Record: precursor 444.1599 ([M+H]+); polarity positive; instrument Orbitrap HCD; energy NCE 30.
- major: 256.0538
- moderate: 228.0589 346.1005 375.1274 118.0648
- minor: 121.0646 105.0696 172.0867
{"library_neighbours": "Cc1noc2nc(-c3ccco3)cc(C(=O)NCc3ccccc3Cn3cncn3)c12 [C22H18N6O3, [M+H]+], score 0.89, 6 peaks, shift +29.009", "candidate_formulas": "C14H25Cl2F2N9O (-0.2 ppm), C23H21N7OS (-0.5 ppm), C20H28ClFN3O3P (-3.3 ppm); 105 CHNOPSFCl formulas within 5 ppm", "formula": "C23H21N7OS", "smiles": "c1(Cn2cncn2)ccccc1CNC(=O)c1cc(-c2cccs2)nc2c1c(C)nn2C"}
